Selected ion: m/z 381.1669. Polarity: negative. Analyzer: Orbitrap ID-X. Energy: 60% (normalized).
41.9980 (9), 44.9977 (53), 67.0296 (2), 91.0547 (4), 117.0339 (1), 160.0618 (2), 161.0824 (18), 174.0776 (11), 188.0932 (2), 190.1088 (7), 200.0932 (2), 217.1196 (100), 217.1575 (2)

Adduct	[M+HCOO]-
Formula	C18H20N6O
Rdbe	12
Smiles	Cc1nc(NCCNC(=O)Cc2ccccc2)cc(-n2cccn2)n1
